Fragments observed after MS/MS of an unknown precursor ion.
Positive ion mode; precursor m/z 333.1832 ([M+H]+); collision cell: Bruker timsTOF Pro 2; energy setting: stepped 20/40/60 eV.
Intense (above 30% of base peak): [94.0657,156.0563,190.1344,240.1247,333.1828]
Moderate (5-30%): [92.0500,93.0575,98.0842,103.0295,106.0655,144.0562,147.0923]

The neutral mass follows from [M+H]+ as 333.1832 - 1.0073 = 332.1759 Da.
Neutral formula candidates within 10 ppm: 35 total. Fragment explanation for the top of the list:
C16H21FN6O -0.5 ppm, 100%
C19H20N6 +2.9 ppm, 100%
C16H24N6S -7.2 ppm, 100%
Parsimony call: C19H20N6 (+2.9 ppm, RDBE 13) beats C16H24N6S, which covers the fragments equally but needs more heteroatom kinds.
Reading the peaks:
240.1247 C13H14N5+, loss of C6H7N
190.1344 C11H16N3+, loss of C8H5N3
156.0563 C9H6N3+, loss of C10H15N3
147.0923 C9H11N2+, loss of C10H10N4
144.0562 C8H6N3+, loss of C11H15N3
94.0657 C6H8N+, loss of C13H13N5
92.0500 C6H6N+, loss of C13H15N5
Matched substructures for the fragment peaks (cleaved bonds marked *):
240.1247 *N1CCN(Cc2cnc3ccc(C#N)cn23)CC1
190.1344 *CN1CCN(Cc2cccnc2)CC1
156.0563 *Cc1cnc2ccc(C#N)cn12
144.0562 *c1cnc2ccc(C#N)cn12
Result: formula C19H20N6, SMILES N#Cc1ccc2ncc(CN3CCN(Cc4cccnc4)CC3)n2c1
